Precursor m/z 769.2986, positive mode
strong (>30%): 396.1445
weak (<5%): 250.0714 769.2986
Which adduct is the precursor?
[2M+Na]+
Write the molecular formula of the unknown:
C21H19N5O2
Please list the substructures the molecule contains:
benzene ring, pyrazole, pyrimidine
Proposed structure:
O=c1[nH]c(NC2CCCOc3ccccc32)nc2c1cnn2-c1ccccc1
Instrument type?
Bruker timsTOF Pro 2
CE:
stepped 20/40/60 eV
Collision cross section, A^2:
257.7
